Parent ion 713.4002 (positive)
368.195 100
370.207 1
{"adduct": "[2M+Na]+", "formula": "C19H27N3O3", "instrument": "Bruker timsTOF Pro 2", "collision_energy": "20 eV", "ccs": "270.1"}
